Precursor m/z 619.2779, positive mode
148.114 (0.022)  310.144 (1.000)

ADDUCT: [2M+H]+
FORMULA: C19H19NO3
GROUPS: carboxylic acid, amide, benzene ring
SMILES: Cc1ccc2c(c1)N(C(=O)Cc1ccc(C(=O)O)cc1)CCC2
INSTRUMENT: Bruker timsTOF Pro 2
COLLISION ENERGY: 40 eV
CCS: 243.0
